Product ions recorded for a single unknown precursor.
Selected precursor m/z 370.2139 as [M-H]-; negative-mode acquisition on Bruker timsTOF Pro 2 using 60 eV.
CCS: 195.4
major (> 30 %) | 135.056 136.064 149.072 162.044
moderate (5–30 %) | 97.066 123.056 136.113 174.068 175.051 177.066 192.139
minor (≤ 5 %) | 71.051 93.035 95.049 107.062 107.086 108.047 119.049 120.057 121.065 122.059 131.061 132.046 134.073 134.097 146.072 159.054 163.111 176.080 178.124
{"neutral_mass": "371.2209", "precursor_ion": "C21H28N3O3-", "formula": "C21H29N3O3", "groups": "amide, furan, pyrimidine", "smiles": "CCc1ccc(C2CCCCCN2C(=O)CCc2c(C)nc(C)[nH]c2=O)o1"}
